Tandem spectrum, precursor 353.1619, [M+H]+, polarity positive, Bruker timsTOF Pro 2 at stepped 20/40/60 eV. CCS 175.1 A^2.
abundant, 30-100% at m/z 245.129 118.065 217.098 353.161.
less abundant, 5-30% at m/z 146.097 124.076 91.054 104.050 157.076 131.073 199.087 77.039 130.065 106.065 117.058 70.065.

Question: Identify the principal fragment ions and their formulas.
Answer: 157.076 C10H9N2+, 146.097 C10H12N+, 131.073 C9H9N+, 124.076 C7H10NO+, 118.065 C8H8N+, 104.050 C7H6N+, 91.054 C7H7+, 77.039 C6H5+
Question: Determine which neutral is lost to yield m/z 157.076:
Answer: C9H12N2O3
Question: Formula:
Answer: C19H20N4O3
Question: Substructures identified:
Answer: amide; aniline nitrogen; benzene ring; pyrrolidine; furan
Question: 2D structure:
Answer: N1(C(=O)CCc2nc(-c3ccco3)no2)CCC(Nc2ccccc2)C1
